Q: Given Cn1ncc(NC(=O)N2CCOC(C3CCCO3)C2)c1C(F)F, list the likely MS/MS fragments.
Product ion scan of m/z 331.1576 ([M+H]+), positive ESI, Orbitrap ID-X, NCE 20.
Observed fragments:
# INTENSE, >30%
97.0647 [C6H9O+]	291.1455 [C14H19N4O3+]	311.1518 [C14H20FN4O3+]
# MODERATE, 5-30%
71.0490 [C4H7O+]	100.0392 [C4H6NO2+]	114.0549 [C5H8NO2+]	158.1175 [C8H16NO2+]	177.0772 [C8H9N4O+]	331.1578 [C14H21F2N4O3+]
# FAINT, <5%
72.0443 [C3H6NO+]	74.0599 [C3H8NO+]	154.0411 [C6H5FN3O+]	179.0929 [C8H11N4O+]	184.0969 [C9H14NO3+]	202.1075	221.1035 [C10H13N4O2+]
